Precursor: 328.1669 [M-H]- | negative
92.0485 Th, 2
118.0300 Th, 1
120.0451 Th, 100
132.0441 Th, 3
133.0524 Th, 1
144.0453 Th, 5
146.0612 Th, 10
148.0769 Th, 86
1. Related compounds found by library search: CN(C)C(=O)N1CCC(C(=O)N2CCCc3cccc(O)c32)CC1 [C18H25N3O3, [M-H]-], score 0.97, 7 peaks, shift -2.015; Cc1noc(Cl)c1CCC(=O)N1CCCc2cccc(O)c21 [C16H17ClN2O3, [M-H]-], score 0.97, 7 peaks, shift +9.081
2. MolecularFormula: C18H23N3O3
3. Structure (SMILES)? CCCc1noc(CCCC(=O)N2CCCc3cccc(O)c32)n1
4. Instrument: Bruker timsTOF Pro 2
5. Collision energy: 60 eV
6. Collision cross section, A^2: 277.7
